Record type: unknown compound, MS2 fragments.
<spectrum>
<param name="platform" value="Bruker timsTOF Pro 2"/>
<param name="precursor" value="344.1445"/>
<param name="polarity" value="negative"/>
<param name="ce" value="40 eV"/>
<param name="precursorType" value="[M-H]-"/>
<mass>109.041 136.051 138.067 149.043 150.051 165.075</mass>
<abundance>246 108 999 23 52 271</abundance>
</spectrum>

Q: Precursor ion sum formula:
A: C18H22N3O2S-
Q: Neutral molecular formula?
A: C18H23N3O2S
Q: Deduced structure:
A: Cc1cc(=O)[nH]c(CNC(=O)CSc2ccc(C(C)(C)C)cc2)n1
